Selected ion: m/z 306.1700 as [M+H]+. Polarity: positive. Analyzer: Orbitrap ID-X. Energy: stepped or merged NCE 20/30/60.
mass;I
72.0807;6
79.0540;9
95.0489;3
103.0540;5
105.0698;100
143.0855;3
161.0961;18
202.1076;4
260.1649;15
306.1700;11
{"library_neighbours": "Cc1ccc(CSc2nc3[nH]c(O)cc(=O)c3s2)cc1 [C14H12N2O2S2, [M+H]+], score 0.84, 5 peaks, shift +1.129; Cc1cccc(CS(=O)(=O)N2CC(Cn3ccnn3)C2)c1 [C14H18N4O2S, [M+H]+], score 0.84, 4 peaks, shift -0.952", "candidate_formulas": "C17H23NO4 (+0.1 ppm), C15H25F2NOS (+0.8 ppm), C10H23N7O2S (-2.2 ppm), C10H20F5N5 (-3.8 ppm), C18H19N5 (-4.3 ppm); 10 CHNOPSFCl formulas within 5 ppm", "formula": "C17H23NO4", "neutral_losses": "CH2O2 (formic acid (or H2O + CO)) to 260.1649", "smiles": "CCCN(Cc1ccc(C)cc1)C(=O)C1CCC(C(=O)O)O1"}
